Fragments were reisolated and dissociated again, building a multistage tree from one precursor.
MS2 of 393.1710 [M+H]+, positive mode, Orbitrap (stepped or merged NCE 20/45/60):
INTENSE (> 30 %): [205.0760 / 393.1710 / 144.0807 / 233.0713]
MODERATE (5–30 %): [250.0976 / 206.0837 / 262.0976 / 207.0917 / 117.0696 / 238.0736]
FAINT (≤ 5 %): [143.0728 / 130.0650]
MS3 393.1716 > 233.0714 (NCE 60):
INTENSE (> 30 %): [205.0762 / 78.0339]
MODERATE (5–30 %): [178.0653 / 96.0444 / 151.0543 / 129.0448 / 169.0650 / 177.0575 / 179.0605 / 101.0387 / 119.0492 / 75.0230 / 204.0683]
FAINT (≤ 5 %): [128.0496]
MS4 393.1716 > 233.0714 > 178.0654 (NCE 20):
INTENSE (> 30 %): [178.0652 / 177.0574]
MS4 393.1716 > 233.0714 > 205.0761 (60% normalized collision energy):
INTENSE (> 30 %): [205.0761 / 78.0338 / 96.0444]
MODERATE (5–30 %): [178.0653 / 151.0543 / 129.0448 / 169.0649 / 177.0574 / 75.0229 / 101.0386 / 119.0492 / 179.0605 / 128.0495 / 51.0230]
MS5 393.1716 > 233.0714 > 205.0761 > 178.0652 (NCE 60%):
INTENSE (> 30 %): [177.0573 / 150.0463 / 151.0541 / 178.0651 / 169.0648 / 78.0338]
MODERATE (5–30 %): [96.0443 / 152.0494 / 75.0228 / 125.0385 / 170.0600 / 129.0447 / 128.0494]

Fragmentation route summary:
C25H21N4O+ -(C10H12N2)-> C15H9N2O+ -(C2HNO)-> C13H8N+
C25H21N4O+ -(C10H12N2)-> C15H9N2O+ -(CO)-> C14H9N2+ -(CHN)-> C13H8N+
FORMULA: C25H20N4O
SMILES: O=C(NCCc1c[nH]c2ccccc12)c1cc(-c2ccccn2)nc2ccccc12
